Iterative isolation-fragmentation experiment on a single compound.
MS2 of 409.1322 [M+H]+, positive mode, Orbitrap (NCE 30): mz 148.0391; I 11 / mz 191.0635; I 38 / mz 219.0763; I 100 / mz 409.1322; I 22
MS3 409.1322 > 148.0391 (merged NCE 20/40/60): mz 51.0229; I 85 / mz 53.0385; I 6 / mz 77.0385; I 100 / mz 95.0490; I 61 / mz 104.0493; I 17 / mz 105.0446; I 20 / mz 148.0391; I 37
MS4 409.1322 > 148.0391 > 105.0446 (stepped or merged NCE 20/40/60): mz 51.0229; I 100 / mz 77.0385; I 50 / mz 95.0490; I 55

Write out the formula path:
C21H21N4O3S+ -(C13H15N3OS)-> C8H6NO2+
{"formula": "C21H20N4O3S", "smiles": "O=C(Cn1c(=O)oc2ccccc21)NCCn1nc(-c2cccs2)cc1C1CC1"}
